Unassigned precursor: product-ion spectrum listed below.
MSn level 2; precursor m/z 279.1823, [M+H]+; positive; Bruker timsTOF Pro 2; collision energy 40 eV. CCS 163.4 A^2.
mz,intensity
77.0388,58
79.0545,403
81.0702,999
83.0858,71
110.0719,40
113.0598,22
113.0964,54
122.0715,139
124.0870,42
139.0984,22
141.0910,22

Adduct [M+H]+ -> M = 279.1823 - 1.0073 = 278.1750 Da
Searched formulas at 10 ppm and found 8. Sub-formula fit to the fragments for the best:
C11H23FN4O3 -1.4 ppm, 65%
C14H22N4O2 +2.7 ppm, 100%
C12H27N2O3P -3.3 ppm, 75%
C9H23ClN8 +5.8 ppm, 60%
C11H26N4O2S -9.4 ppm, 62%
Result: C14H22N4O2 explains the most MS/MS signal at +2.7 ppm, RDBE 6.
Given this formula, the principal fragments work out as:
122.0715 C6H8N3+, loss of C8H15NO2
83.0858 C6H11+, loss of C8H12N4O2
81.0702 C6H9+, loss of C8H14N4O2
79.0545 C6H7+, loss of C8H16N4O2
77.0388 C6H5+, loss of C8H18N4O2
Give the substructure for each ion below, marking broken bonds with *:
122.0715 *Cc1nncn1C1CC1
83.0858 *CCC1(*)CCC1
81.0702 *CCC1(*)CCC1
79.0545 *CCC1(*)CCC1
Everything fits COCCC1(C(=O)NCc2nncn2C2CC2)CCC1, a C14H22N4O2 molecule.
